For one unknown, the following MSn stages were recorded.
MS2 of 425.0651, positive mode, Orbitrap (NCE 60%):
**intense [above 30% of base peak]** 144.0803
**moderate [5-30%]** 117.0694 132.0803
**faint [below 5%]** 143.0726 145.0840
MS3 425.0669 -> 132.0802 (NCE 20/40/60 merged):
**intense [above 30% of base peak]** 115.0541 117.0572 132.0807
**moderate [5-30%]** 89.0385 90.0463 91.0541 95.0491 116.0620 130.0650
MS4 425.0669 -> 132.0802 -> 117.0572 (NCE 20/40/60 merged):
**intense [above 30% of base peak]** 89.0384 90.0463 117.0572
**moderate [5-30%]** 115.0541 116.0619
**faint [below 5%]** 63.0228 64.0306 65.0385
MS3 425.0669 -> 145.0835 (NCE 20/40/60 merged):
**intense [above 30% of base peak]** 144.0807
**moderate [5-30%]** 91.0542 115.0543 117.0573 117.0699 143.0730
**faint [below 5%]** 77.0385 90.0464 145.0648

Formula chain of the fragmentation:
C18H21N2O4S3+ -(C9H11NO4S3)-> C9H10N+ -(CH3)-> C8H7N+
Adduct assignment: [M+H]+
What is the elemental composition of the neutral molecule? C18H20N2O4S3
Suggested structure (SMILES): O=S1(=O)CC(NCCc2c[nH]c3ccccc23)C(S(=O)(=O)c2cccs2)C1
